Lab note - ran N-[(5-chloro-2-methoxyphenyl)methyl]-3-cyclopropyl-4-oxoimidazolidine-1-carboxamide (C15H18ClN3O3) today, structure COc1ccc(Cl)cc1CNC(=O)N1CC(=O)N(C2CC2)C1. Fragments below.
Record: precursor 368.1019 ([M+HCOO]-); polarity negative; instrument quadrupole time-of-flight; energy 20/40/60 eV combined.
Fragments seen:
+++, 30-100%: [125.072 [C6H9N2O-]; 196.018; 322.096 [C15H17ClN3O3-]]
++, 5-30%: [253.041]
Ion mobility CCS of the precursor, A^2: 196.1
